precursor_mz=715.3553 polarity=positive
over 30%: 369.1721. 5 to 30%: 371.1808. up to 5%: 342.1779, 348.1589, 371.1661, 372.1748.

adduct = [2M+Na]+
formula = C18H26N4OS
instrument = Bruker timsTOF Pro 2
collision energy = 20 eV
ccs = 257.8
